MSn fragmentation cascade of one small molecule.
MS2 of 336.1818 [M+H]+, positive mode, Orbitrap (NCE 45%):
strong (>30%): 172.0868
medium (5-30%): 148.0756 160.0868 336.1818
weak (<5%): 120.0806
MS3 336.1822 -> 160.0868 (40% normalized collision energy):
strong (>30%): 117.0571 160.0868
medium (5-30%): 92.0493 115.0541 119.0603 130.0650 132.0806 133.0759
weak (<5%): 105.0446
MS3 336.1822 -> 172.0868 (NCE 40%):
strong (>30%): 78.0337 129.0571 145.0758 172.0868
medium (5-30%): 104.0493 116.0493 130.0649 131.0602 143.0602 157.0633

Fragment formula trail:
C19H22N5O+ -(C10H12N2O)-> C9H10N3+
C19H22N5O+ -(C9H12N2O)-> C10H10N3+
Question: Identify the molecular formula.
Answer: C19H21N5O
Question: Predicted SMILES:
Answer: CN(C)c1cccc(C(=O)NCc2cc(-c3cccnc3)nn2C)c1
